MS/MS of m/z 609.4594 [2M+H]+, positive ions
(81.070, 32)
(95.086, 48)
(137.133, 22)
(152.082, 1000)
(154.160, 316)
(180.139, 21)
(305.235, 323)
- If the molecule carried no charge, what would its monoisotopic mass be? 304.2263
- Give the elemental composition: C17H28N4O
- Assigned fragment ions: 305.235 C17H29N4O+; 154.160 C10H20N+; 152.082 C7H10N3O+; 95.086 C7H11+; 81.070 C6H9+
- Elucidated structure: Cc1nn(C)c(C)c1NC(=O)N1CCCC1C1CCCCC1
- Which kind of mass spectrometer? Bruker timsTOF Pro 2
- Energy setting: 60 eV
- Collision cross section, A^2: 257.4
